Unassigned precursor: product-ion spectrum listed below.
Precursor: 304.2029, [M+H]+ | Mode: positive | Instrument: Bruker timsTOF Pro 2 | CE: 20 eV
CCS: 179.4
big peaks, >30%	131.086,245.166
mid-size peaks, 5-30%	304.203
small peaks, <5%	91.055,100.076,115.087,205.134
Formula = C17H25N3O2
Smiles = CC(C)(CC(N)=O)NCC(=O)NC(c1ccccc1)C1CC1
